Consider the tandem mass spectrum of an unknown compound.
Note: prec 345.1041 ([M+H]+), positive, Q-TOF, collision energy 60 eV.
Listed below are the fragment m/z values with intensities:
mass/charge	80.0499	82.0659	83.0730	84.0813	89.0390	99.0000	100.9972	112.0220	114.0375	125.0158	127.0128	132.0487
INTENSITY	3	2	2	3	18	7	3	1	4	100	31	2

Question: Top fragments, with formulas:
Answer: 125.0158 C7H6Cl+, 114.0375 C5H8NS+, 89.0390 C7H5+, 84.0813 C5H10N+, 80.0499 C5H6N+
Question: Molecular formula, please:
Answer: C15H21ClN2O3S
Question: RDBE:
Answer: 6
Question: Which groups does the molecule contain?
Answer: amide, sulfonamide, benzene ring, piperidine, aryl chloride
Question: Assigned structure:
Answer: CCNC(=O)C1CCCN(S(=O)(=O)Cc2ccccc2Cl)C1
